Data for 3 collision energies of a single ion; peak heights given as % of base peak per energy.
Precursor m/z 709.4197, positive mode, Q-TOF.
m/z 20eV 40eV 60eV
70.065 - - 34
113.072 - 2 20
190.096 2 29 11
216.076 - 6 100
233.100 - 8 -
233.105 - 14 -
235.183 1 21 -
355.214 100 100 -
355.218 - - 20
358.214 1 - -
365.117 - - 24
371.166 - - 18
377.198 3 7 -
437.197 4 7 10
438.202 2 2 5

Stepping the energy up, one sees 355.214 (C20H27N4O2+) lose its lead to 216.076 (C11H10N3O2+).
Q: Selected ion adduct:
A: [2M+H]+
Q: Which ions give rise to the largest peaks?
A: 355.214 C20H27N4O2+, 235.183 C14H23N2O+, 233.105 C11H13N4O2+, 216.076 C11H10N3O2+, 190.096 C10H12N3O+, 113.072 C5H9N2O+, 70.065 C4H8N+
Q: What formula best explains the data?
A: C20H26N4O2
Q: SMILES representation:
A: N#Cc1ccc(OC2CCN(C(=O)NC3CCC4CCCC4C3)C2)nc1
Q: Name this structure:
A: 3-[(5-cyanopyridin-2-yl)oxy]-N-(octahydro-1H-inden-5-yl)pyrrolidine-1-carboxamide
